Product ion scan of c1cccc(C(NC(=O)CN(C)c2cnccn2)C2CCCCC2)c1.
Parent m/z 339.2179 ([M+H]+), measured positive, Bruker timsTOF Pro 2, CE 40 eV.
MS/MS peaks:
(150.0667 : 1.00) C7H8N3O+
(91.0553 : 0.88) C7H7+
(122.0721 : 0.85) C6H8N3+
(339.2184 : 0.12) C20H27N4O+
(105.0708 : 0.08) C8H9+
(167.0933 : 0.07) C7H11N4O+
Collision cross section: 185.3
